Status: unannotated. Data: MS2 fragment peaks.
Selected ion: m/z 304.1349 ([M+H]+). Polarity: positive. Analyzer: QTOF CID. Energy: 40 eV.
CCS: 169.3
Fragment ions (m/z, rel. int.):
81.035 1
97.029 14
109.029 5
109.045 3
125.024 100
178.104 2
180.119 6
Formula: C17H18FNO3
Smiles: O=C(O)c1ccoc1CN1CCC(Cc2ccc(F)cc2)C1
